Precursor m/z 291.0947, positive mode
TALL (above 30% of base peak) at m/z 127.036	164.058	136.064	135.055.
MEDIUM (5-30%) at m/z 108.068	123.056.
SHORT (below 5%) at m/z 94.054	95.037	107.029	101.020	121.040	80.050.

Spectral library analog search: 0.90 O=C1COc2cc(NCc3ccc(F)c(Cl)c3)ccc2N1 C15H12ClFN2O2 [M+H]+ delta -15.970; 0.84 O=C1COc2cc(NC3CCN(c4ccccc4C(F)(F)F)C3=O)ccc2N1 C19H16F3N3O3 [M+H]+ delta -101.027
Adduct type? [M+H]+
Neutral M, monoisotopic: 290.0867
Based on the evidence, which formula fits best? C15H12F2N2O2
What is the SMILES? O=C1COc2cc(NCc3ccc(F)cc3F)ccc2N1
Assigned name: 7-{[(2,4-difluorophenyl)methyl]amino}-3,4-dihydro-2H-1,4-benzoxazin-3-one
Instrument: Bruker timsTOF Pro 2
Energy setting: 40 eV
CCS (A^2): 167.0
